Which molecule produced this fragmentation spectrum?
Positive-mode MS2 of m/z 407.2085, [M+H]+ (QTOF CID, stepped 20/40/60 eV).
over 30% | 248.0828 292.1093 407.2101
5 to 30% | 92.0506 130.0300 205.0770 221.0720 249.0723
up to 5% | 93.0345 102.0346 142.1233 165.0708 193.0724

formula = C23H26N4O3
smiles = CC1CN(CCNC(=O)c2nn(-c3ccccc3)c(=O)c3ccccc23)CC(C)O1
